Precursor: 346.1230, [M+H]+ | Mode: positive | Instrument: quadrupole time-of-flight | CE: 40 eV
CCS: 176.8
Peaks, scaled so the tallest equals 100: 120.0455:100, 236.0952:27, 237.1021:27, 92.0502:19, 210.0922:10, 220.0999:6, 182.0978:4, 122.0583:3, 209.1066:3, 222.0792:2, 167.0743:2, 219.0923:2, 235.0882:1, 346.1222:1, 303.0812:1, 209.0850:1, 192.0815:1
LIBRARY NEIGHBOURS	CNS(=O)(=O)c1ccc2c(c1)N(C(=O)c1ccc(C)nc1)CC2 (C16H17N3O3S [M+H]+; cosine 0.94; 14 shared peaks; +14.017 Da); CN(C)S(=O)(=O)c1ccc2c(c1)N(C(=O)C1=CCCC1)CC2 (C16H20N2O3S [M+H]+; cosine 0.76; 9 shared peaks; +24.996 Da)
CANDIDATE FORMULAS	C16H24ClNO3S (-2.4 ppm), C13H18F2N5O2P (-2.6 ppm), C17H19N3O3S (+2.9 ppm), C18H12FN7 (+5.5 ppm), C13H23Cl2F2N3O (-8.4 ppm); 72 CHNOPSFCl formulas within 10 ppm
FORMULA	C17H19N3O3S
PRECURSOR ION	C17H20N3O3S+
SMILES	CN(C)S(=O)(=O)c1ccc2c(c1)N(C(=O)c1ccc(C)nc1)CC2
